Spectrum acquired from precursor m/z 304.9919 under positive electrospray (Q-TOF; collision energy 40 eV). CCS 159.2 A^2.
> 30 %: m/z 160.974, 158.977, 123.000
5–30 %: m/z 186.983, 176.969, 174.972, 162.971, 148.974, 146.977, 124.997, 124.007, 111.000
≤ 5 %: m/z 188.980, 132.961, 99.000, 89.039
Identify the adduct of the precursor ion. [M+H]+. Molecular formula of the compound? C11H10Cl2N2O2S. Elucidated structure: Cc1ccn(S(=O)(=O)c2cc(C)c(Cl)cc2Cl)n1. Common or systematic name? 1-(2,4-dichloro-5-methylbenzenesulfonyl)-3-methyl-1H-pyrazole.
